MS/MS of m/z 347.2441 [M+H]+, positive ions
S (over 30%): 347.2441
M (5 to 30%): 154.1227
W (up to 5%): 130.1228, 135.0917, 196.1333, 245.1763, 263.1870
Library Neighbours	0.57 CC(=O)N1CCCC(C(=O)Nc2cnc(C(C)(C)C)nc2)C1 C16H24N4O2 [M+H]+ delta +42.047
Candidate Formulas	C19H30N4O2 (-0.2 ppm), C9H28F2N10O2 (+1.0 ppm), C17H35N2O3P (-4.9 ppm); 10 CHNOPSFCl formulas within 5 ppm
Formula	C19H30N4O2
Rdbe	7
Smiles	CN(C)c1cccc(CNC(=O)C2CCCN(C(=O)C(C)(C)C)C2)n1
Instrument	Orbitrap ID-X
Collision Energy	NCE 20
